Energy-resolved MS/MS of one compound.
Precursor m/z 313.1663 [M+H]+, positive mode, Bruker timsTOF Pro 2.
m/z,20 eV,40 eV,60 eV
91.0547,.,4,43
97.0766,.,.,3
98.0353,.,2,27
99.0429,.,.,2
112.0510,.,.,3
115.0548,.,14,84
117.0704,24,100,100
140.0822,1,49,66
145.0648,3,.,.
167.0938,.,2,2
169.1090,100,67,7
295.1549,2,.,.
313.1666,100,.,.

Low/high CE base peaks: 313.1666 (C17H21N4O2+) / 117.0704 (C9H9+).
What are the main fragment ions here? 169.1090 C7H13N4O+; 140.0822 C6H10N3O+; 117.0704 C9H9+; 115.0548 C9H7+; 98.0353 C3H4N3O+; 91.0547 C7H7+
Give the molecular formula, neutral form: C17H20N4O2
Any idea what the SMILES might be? O=C(C1Cc2ccccc2C1)N1CCCC(c2nc(=O)[nH][nH]2)C1
